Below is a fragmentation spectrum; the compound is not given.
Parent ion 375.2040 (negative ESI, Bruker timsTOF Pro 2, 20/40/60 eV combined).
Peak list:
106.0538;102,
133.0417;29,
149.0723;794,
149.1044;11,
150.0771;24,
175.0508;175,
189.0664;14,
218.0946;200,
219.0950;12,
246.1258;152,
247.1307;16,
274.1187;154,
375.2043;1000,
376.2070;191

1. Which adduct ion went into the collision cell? [M-H]-
2. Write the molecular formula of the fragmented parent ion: C19H27N4O4-
3. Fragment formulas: 274.1187 C14H16N3O3-; 246.1258 C13H16N3O2-; 218.0946 C11H12N3O2-; 175.0508 C9H7N2O2-; 149.0723 C8H9N2O-; 106.0538 C6H6N2-
4. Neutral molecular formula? C19H28N4O4
5. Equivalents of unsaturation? 8
6. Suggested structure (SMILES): CCN(CC(=O)Nc1ccc(NC(C)=O)cc1)CC(=O)N1CCOC(C)C1
